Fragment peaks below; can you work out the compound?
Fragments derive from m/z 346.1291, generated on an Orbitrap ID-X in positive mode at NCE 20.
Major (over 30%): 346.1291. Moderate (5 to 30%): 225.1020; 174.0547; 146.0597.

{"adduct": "[M+H]+", "formula": "C19H15N5O2", "smiles": "N#Cc1nccnc1OC1CCN(C(=O)c2nccc3ccccc23)C1"}
